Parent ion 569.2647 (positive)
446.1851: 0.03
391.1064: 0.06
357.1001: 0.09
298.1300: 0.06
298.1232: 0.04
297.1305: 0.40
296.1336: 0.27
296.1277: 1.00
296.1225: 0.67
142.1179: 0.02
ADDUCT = [2M+Na]+
FORMULA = C16H19NO3
INSTRUMENT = Bruker timsTOF Pro 2
COLLISION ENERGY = 20 eV
CCS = 232.8
